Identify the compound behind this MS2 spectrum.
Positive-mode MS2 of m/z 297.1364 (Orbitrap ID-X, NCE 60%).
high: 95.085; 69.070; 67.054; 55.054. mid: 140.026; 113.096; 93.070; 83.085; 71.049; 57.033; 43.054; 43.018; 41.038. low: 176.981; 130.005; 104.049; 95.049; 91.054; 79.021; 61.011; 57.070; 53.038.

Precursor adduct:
[M+H]+
What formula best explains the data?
C15H21ClN2O2
Assigned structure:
CCC1(C(=O)NC(C)c2ccc(Cl)cn2)CCOCC1
